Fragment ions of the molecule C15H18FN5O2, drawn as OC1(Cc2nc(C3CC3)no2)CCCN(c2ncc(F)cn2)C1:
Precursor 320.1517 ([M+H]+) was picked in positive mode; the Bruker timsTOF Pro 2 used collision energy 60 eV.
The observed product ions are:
abundant: 97.0199 [C4H2FN2+] / 114.0468 [C4H5FN3+] / 126.0468 [C5H5FN3+] / 152.0627 [C7H7FN3+] / 176.0625 [C9H7FN3+] / 192.0937 [C10H11FN3+] | less abundant: 77.0393 / 79.0546 [C6H7+] / 94.0653 [C6H8N+] / 99.0353 [C4H4FN2+] / 124.0312 [C5H3FN3+] / 138.0467 [C6H5FN3+] / 150.0471 [C7H5FN3+] / 151.0548 / 164.0631 [C8H7FN3+] / 166.0789 [C8H9FN3+] / 177.0699 / 178.0773 [C9H9FN3+] / 190.0788 [C10H9FN3+] / 207.1046
Ion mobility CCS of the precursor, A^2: 169.0
